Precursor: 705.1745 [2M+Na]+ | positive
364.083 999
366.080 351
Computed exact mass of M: 341.0931. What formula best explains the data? C18H16ClN3O2. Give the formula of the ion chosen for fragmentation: C36H32Cl2N6NaO4+. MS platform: Bruker timsTOF Pro 2. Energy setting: 20 eV. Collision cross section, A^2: 272.7.
